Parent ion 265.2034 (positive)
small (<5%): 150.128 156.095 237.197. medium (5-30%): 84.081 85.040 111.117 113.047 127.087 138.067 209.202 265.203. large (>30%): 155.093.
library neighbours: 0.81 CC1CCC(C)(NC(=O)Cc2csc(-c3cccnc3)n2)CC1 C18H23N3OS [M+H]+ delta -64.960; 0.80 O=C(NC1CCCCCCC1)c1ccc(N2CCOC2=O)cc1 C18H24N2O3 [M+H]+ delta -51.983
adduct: [M+H]+
neutral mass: 264.1950
formula: C14H24N4O
smiles: CC(C)n1cc(C(=O)NC2CCCC(C)(C)C2)nn1
instrument: Bruker timsTOF Pro 2
collision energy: 20 eV
